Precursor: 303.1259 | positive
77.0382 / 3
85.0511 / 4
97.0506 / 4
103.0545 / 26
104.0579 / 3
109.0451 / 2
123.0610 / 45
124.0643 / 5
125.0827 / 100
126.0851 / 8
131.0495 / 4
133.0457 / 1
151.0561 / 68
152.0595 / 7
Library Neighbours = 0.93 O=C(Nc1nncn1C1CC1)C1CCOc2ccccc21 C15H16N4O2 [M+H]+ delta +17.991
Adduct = [M+H]+
Formula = C15H15FN4O2
Fragments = 151.0561 C9H8FO+, 125.0827 C5H9N4+, 123.0610 C8H8F+
Diagnostic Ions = 77.0382 = phenyl
Groups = amide, benzene ring, aryl fluoride
Smiles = O=C(Nc1nncn1C1CC1)C1CCOc2c(F)cccc21
Instrument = Bruker timsTOF Pro 2
Collision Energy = 40 eV
Ccs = 163.2
